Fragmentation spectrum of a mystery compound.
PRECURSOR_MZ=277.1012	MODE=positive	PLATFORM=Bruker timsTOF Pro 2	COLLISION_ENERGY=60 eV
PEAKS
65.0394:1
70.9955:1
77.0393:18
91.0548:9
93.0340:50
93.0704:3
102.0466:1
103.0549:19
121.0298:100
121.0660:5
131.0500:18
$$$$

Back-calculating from [M+H]+, 277.1012 - 1.0073 yields a neutral mass of 276.0939 Da.
Of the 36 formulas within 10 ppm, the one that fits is C14H16N2O2S (+2.4 ppm, RDBE 8).
What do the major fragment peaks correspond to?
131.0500 C9H7O+, loss of C5H10N2OS
121.0660 C8H9O+, loss of C6H8N2OS
121.0298 C7H5O2+, loss of C7H12N2S
103.0549 C8H7+, loss of C6H10N2O2S
93.0340 C6H5O+, loss of C8H12N2OS
91.0548 C7H7+, loss of C7H10N2O2S
77.0393 C6H5+, loss of C8H12N2O2S; phenyl
Candidate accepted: CCOc1ccccc1C(=O)NCc1csc(C)n1, C14H16N2O2S.
